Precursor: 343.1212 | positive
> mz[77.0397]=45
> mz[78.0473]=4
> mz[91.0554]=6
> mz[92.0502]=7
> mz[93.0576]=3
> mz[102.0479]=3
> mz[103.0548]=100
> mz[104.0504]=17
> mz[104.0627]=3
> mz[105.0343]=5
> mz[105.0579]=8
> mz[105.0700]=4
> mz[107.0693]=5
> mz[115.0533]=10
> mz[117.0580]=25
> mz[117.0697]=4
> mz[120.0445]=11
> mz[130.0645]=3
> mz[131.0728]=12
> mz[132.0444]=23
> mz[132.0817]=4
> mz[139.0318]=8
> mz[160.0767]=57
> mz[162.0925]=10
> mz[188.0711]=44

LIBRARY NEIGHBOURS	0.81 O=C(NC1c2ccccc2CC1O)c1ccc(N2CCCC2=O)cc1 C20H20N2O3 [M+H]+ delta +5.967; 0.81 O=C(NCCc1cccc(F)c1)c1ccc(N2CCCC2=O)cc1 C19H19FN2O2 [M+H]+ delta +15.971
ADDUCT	[M+H]+
FORMULA	C19H19ClN2O2
FRAGMENTS	188.0711 C11H10NO2+, 160.0767 C10H10NO+, 132.0444 C8H6NO+, 131.0728 C9H9N+, 117.0580 C8H7N+, 104.0504 C7H6N+, 103.0548 C8H7+, 77.0397 C6H5+
DIAGNOSTIC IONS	77.0397 = phenyl
SMILES	O=C(NCCc1cccc(Cl)c1)c1ccc(N2CCCC2=O)cc1
NAME	N-[2-(3-chlorophenyl)ethyl]-4-(2-oxopyrrolidin-1-yl)benzamide
INSTRUMENT	Bruker timsTOF Pro 2
COLLISION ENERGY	60 eV
CCS	185.4
